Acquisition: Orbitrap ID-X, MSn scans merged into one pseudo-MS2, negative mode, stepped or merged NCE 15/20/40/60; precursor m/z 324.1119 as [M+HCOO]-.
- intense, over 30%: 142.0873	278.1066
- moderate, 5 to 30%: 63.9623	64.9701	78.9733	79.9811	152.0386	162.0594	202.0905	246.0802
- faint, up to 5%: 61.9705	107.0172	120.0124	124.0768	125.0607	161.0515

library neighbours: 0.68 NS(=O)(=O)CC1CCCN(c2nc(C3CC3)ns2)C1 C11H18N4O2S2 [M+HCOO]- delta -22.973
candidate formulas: C14H18ClN3O (-0.5 ppm), C11H21NO5S (-1.2 ppm), C9H15F2N5O3 (-2.1 ppm), C11H19ClFN3O2 (-4.6 ppm); 10 CHNOPSFCl formulas within 5 ppm
formula: C11H21NO5S
smiles: COCC(C)S(=O)(=O)NC1CCC(C(=O)O)CC1
